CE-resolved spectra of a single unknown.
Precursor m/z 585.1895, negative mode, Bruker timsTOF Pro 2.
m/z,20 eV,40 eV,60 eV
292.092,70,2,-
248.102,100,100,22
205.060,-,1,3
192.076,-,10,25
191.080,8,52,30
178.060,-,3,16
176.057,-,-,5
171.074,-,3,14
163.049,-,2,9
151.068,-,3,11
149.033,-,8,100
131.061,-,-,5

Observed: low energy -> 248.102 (C10H13F3N3O-) base peak; high energy -> 149.033 (C5H4F3N2-) base peak.
Which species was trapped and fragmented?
[2M-H]-
Suggest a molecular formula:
C11H14F3N3O3
Best-matching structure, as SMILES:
CC(C(=O)O)C(=O)N(C)Cc1cn(C)nc1C(F)(F)F
